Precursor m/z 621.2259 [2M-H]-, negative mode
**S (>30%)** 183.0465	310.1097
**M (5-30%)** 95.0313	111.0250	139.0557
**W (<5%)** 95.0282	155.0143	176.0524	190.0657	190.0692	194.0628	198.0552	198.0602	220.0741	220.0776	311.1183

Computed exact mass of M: 311.1169. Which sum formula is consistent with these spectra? C15H18FNO5. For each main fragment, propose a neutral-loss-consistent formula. 310.1097 C15H17FNO5-, 198.0552 C12H8NO2-, 111.0250 C6H4FO-. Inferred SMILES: CCOc1c(F)cccc1C(=O)N1CCOC(CC(=O)O)C1. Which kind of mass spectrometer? Bruker timsTOF Pro 2. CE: 20/40/60 eV combined. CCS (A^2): 235.7.
